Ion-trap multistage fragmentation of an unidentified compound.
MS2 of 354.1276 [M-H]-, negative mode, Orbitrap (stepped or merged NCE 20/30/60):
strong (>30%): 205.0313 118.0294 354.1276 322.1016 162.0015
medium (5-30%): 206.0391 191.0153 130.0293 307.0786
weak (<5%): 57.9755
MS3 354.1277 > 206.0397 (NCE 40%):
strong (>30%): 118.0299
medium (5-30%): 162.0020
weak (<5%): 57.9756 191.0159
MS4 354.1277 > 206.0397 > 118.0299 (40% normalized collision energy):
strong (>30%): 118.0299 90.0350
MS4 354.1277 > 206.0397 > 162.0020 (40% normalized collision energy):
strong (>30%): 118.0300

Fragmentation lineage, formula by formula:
C19H20N3O2S- -(C10H12O)-> C9H8N3OS- -(CH4N2)-> C8H4NOS-
Provide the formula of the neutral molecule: C19H21N3O2S. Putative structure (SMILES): COc1ccc(-c2nc(SCC(Cc3ccccc3)OC)n[nH]2)cc1.
